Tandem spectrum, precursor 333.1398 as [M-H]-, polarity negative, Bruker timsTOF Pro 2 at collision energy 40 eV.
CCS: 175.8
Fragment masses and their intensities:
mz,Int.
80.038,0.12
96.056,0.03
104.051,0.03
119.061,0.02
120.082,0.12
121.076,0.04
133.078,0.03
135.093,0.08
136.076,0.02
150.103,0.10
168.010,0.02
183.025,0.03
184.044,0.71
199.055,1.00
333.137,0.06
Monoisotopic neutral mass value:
334.1463
What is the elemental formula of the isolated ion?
C16H21N4O2S-
MS2 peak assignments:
199.055 C8H11N2O2S-, 184.044 C8H10NO2S-, 150.103 C8H12N3-, 135.093 C8H11N2-, 121.076 C7H9N2-, 120.082 C8H10N-, 104.051 C7H6N-, 80.038 C4H4N2-
Peak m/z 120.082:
C8H10N-
m/z 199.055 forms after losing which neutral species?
C8H10N2
Molecular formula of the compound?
C16H22N4O2S
Unsaturation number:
8
Groups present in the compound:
aniline nitrogen, sulfonamide, benzene ring, piperidine, imidazole
Best-matching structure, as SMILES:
CN(C)c1cccc(S(=O)(=O)N2CCCC(c3ncc[nH]3)C2)c1
